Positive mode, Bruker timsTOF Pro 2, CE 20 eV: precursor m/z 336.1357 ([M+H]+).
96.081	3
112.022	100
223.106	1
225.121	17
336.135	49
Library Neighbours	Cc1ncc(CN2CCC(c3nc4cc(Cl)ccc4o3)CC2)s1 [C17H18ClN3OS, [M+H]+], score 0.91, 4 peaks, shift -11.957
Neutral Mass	335.1279
Candidate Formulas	C8H20ClF2N7O3 (0.0 ppm), C14H20F3N3OS (+1.5 ppm), C8H23ClFN7O2S (-6.6 ppm); 58 CHNOPSFCl formulas within 10 ppm
Formula	C14H20F3N3OS
Rdbe	5
Smiles	Cc1ncc(CN2CCC(NC(=O)CC(F)(F)F)C(C)C2)s1
Name	3,3,3-trifluoro-N-{3-methyl-1-[(2-methyl-1,3-thiazol-5-yl)methyl]piperidin-4-yl}propanamide
